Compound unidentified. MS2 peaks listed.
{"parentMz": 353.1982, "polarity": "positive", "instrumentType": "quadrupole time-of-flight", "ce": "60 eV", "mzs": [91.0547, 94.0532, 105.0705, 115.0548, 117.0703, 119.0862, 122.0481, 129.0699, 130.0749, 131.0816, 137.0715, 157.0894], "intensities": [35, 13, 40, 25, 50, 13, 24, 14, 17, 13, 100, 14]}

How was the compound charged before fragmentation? [M+H]+. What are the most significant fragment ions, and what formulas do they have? 137.0715 C7H9N2O+, 129.0699 C10H9+, 122.0481 C6H6N2O+, 119.0862 C9H11+, 117.0703 C9H9+, 115.0548 C9H7+, 105.0705 C8H9+, 91.0547 C7H7+. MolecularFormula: C20H24N4O2. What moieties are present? benzene ring, pyrazole. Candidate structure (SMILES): Cc1ccc(C2(c3noc(-c4cc(C(C)C)[nH]n4)n3)CCOCC2)cc1.
